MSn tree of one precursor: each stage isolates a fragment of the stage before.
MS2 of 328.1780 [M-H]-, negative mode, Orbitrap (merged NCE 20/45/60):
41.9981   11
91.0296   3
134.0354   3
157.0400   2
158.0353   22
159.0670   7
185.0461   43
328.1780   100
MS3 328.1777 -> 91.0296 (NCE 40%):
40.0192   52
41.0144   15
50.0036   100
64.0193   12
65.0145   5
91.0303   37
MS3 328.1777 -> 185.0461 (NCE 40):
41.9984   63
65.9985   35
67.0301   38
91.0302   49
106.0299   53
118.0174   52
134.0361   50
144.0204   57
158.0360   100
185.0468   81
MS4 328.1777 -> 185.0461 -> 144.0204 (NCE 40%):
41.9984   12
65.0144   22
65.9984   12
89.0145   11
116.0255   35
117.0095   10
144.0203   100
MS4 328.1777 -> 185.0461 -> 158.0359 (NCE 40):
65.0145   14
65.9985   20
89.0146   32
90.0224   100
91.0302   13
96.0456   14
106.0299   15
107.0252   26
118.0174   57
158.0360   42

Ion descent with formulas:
C17H22N5O2- -(C12H19N3O2)-> C5H3N2-
C17H22N5O2- -(C8H17NO)-> C9H5N4O- -(C2H3N)-> C7H2N3O-
C17H22N5O2- -(C8H17NO)-> C9H5N4O- -(CHN)-> C8H4N3O-
1. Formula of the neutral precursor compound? C17H23N5O2
2. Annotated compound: 4-(methoxymethyl)-4-methyl-N-[6-(1H-pyrazol-1-yl)pyridin-3-yl]piperidine-1-carboxamide
3. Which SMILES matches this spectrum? COCC1(C)CCN(C(=O)Nc2ccc(-n3cccn3)nc2)CC1
